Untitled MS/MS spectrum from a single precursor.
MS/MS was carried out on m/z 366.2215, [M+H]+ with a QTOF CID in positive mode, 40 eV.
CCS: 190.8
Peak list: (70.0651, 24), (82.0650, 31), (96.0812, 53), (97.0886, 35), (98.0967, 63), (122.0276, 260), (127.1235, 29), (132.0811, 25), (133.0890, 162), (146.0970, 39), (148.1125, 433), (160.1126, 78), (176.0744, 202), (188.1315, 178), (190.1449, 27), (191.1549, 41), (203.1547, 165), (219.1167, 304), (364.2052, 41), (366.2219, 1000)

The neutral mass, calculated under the [M+H]+ assumption, is 366.2215 - 1.0073 = 365.2142 Da.
34 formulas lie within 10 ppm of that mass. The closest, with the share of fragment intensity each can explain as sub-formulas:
C17H25F2N7 +0.7 ppm, 99%
C19H31N3O2S +1.4 ppm, 99%
C14H26F3N7O -2.4 ppm, 85%
C19H28FN3O3 +7.5 ppm, 86%
Fragment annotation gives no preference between C19H31N3O2S and C17H25F2N7; C19H31N3O2S is the formula (+1.4 ppm, RDBE 6).
Explained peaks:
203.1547 C13H19N2+, loss of C6H13NO2S
188.1315 C12H16N2+, loss of C7H16NO2S
176.0744 C7H14NO2S+, loss of C12H18N2
160.1126 C11H14N+, loss of C8H18N2O2S
148.1125 C10H14N+, loss of C9H18N2O2S
133.0890 C9H11N+, loss of C10H21N2O2S
122.0276 C3H8NO2S+, loss of C16H24N2
Proposed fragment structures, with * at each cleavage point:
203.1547 *CN1CCN(c2cccc(C)c2C)CC1
188.1315 *N1CCN(c2cccc(C)c2C)CC1
176.0744 *CC1CCCN(S(C)(=O)=O)C1
Best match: Cc1cccc(N2CCN(CC3CCCN(S(C)(=O)=O)C3)CC2)c1C [C19H31N3O2S]
